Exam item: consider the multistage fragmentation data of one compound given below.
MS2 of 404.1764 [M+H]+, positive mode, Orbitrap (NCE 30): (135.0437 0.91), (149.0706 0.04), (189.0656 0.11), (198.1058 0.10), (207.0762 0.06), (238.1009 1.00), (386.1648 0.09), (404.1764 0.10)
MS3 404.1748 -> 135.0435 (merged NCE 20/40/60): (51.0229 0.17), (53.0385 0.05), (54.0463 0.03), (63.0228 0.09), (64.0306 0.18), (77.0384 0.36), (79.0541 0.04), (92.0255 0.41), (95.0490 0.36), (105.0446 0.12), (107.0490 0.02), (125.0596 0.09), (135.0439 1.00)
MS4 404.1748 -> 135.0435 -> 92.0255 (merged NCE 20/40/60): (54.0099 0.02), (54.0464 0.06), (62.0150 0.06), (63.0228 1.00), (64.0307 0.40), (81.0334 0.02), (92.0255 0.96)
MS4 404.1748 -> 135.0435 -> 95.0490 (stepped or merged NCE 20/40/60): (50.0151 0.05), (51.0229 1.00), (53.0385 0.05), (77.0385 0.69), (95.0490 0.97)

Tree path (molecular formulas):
C19H26N5O3S+ -(C11H19N5OS)-> C8H7O2+ -(C2H3O)-> C6H4O+
C19H26N5O3S+ -(C11H19N5OS)-> C8H7O2+ -(C2O)-> C6H7O+
- Formula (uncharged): C19H25N5O3S
- SMILES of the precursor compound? COc1ccc(C(=O)NNC(=O)CSc2nnc(C3CCCCC3)n2C)cc1
- Identified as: 2-[(5-cyclohexyl-4-methyl-4H-1,2,4-triazol-3-yl)sulfanyl]-N'-(4-methoxybenzoyl)acetohydrazide
